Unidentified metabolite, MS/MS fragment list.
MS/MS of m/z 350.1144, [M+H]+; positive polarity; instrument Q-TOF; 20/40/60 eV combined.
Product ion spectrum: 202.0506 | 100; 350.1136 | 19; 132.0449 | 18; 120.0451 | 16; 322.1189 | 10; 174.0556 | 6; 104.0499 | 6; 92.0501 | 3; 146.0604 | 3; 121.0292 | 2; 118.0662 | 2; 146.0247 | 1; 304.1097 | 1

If [M+H]+ is correct, the neutral compound is 350.1144 - 1.0073 = 349.1071 Da.
Formula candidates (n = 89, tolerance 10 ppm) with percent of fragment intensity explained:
C12H15N9O2S +0.5 ppm, 99%
C16H16FN3O5 -0.8 ppm, 94%
C10H17FN7O4P +2.2 ppm, 100%
C19H15N3O4 +2.5 ppm, 99%
Rather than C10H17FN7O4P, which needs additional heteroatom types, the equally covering C19H15N3O4 is selected (+2.5 ppm, RDBE 14).
So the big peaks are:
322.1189 C18H16N3O3+, loss of carbon monoxide (CO)
202.0506 C11H8NO3+, loss of C8H8N2O
174.0556 C10H8NO2+, loss of C9H8N2O2
132.0449 C8H6NO+, loss of C11H10N2O3
120.0451 C7H6NO+, loss of C12H10N2O3
104.0499 C7H6N+, loss of C12H10N2O4
92.0501 C6H6N+, loss of C13H10N2O4
These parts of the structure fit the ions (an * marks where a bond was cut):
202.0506 *C(=O)c1ccc(N2C(=O)CCC2=O)cc1
174.0556 *c1ccc(N2C(=O)CCC2=O)cc1
132.0449 *CC(=O)Nc1ccccc1*
120.0451 *C(=O)Nc1ccccc1*
Correct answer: O=C1CN(C(=O)c2ccc(N3C(=O)CCC3=O)cc2)c2ccccc2N1 with formula C19H15N3O4
